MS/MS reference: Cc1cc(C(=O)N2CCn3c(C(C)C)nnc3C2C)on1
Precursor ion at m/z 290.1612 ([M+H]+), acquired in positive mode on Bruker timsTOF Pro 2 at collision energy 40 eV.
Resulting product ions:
**dominant** 165.1142 [C8H13N4+], 138.1033 [C7H12N3+], 123.0801
**intermediate** 122.0720 [C6H8N3+], 110.0244 [C5H4NO2+], 96.0565 [C4H6N3+], 82.0297 [C4H4NO+]
